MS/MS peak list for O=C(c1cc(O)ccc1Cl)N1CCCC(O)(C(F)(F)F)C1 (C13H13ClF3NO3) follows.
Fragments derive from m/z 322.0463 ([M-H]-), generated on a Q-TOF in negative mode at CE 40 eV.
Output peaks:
m/z=68.9962, ab=16, ion=CF3-; m/z=146.0250, ab=25, ion=C8H4NO2-; m/z=154.9903, ab=12, ion=C7H4ClO2-; m/z=160.0404, ab=61, ion=C9H6NO2-; m/z=188.0352, ab=38, ion=C10H6NO3-; m/z=188.0707, ab=33, ion=C11H10NO2-; m/z=216.0668, ab=100, ion=C12H10NO3-; m/z=252.0443, ab=49, ion=C12H11ClNO3-
CCS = 163.8
